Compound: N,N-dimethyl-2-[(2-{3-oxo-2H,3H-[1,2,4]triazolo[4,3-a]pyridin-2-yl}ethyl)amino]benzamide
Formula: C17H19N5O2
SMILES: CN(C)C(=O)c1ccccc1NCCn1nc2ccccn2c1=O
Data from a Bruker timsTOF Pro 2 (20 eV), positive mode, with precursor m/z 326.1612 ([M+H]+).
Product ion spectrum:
m/z          intensità %
=========================
144.0446     3
160.0509     20
187.0507     100
220.0868     4
238.0982     9
263.0933     34
281.1040     70
326.1616     12
Collision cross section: 167.4
